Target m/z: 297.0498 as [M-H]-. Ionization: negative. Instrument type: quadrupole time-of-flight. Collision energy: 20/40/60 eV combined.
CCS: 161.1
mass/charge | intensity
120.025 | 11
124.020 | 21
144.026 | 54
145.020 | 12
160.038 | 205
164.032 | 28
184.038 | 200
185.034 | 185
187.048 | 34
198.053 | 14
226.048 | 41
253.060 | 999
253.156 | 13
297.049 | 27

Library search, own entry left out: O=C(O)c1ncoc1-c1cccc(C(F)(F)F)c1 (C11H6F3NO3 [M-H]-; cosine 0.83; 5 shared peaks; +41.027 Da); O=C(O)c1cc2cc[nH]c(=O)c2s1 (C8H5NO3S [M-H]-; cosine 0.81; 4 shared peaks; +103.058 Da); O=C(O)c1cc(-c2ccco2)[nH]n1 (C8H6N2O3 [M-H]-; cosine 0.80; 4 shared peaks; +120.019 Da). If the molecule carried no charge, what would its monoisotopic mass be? 298.0565. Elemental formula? C13H9F3N2O3. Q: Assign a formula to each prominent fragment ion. 253.060 C12H8F3N2O-. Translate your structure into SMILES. Cc1cc(=O)c(C(=O)O)nn1-c1cccc(C(F)(F)F)c1.
